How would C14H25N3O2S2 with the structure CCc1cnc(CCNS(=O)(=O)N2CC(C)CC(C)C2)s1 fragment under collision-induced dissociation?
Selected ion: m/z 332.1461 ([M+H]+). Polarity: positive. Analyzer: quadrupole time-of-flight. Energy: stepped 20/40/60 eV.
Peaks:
- 87.0264;3
- 99.0265;5
- 112.0218;15
- 114.1280;51
- 125.0296;4
- 126.0375;15
- 127.0453;39
- 140.0532;15
- 155.0640;7
- 219.0262;100
- 221.0223;10
- 332.1463;10
CCS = 178.4
